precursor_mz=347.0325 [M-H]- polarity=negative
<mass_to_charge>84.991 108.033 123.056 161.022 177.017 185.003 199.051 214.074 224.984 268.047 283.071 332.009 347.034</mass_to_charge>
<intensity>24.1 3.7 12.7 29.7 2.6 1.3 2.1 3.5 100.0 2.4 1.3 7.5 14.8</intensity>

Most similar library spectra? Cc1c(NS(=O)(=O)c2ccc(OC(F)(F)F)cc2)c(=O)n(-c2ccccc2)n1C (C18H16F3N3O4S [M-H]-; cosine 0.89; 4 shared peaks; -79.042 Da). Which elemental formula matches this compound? C13H11F3N2O4S. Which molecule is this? N-(1-methyl-6-oxo-1,6-dihydropyridin-3-yl)-4-(trifluoromethoxy)benzene-1-sulfonamide. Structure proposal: Cn1cc(NS(=O)(=O)c2ccc(OC(F)(F)F)cc2)ccc1=O. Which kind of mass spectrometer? Bruker timsTOF Pro 2. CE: 40 eV. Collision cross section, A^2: 172.2.
